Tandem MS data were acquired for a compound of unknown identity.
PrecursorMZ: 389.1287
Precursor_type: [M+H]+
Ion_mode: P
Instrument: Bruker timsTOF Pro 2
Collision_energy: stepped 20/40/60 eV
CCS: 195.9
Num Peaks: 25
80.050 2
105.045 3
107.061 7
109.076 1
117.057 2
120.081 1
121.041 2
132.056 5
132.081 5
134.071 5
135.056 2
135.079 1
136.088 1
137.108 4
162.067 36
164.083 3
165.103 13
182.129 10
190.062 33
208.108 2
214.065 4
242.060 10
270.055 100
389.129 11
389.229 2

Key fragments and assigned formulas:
190.062 C9H8N3O2+, 164.083 C8H10N3O+, 162.067 C8H8N3O+, 134.071 C7H8N3+, 132.081 C9H10N+, 132.056 C7H6N3+, 107.061 C6H7N2+
Composition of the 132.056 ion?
C7H6N3+
Loss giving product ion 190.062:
C9H13NO2S
Which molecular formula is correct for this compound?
C18H20N4O4S
Groups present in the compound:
amide; sulfonamide; benzene ring; pyrimidine
Top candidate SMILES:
CS(=O)(=O)N1CCc2c(ncn(CC(=O)N3CCc4ccccc43)c2=O)C1
